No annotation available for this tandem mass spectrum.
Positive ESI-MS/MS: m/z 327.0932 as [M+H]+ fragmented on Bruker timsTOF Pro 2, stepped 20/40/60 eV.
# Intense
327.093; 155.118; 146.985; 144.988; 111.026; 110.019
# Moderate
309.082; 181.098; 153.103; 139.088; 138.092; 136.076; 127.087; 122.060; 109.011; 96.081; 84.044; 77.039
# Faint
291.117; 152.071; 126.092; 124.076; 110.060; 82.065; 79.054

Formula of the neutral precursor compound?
C15H19ClN2O2S
Functional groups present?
amide, lactam, piperidine, thiophene, aryl chloride
Propose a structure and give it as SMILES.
CC(C(=O)N1CCCC2(CNC(=O)C2)C1)c1ccc(Cl)s1
Give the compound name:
7-[2-(5-chlorothiophen-2-yl)propanoyl]-2,7-diazaspiro[4.5]decan-3-one
